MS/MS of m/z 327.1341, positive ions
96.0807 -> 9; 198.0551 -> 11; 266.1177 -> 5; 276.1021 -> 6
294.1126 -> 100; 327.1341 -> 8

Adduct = [M+H]+
Formula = C18H18N2O4
Precursor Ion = C18H19N2O4+
Fragments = 294.1126 C18H16NO3+; 276.1021 C18H14NO2+; 266.1177 C17H16NO2+; 198.0551 C12H8NO2+; 96.0807 C6H10N+
Class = Isoquinolones and derivatives
Name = scriptaid
Smiles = O=C1c2cccc3cccc(c23)C(=O)N1CCCCCC(=O)NO
Instrument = Orbitrap ID-X
Collision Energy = NCE 15%
